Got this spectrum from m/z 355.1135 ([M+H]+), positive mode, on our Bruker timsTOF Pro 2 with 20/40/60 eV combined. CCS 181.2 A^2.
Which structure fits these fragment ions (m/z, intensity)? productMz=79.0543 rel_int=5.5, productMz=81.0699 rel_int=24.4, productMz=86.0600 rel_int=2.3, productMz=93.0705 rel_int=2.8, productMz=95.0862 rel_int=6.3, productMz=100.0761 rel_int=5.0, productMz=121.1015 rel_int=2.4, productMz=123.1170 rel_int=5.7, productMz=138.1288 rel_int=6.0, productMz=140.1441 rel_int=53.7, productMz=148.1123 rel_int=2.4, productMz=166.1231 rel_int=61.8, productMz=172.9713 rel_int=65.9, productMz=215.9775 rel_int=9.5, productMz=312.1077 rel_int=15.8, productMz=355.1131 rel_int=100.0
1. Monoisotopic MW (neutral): 354.1055
2. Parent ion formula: C15H24BrN4O+
3. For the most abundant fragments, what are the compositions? 215.9775 C6H7BrN3O+; 172.9713 C5H6BrN2+; 166.1231 C10H16NO+; 140.1441 C9H18N+; 138.1288 C9H16N+; 123.1170 C9H15+; 95.0862 C7H11+; 81.0699 C6H9+
4. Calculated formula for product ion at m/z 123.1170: C9H15+
5. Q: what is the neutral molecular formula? C15H23BrN4O
6. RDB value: 6
7. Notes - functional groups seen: urea, pyrrolidine, pyrazole, aryl bromide
8. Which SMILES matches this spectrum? Cn1cc(Br)c(CNC(=O)N2CCC(C3CCCC3)C2)n1
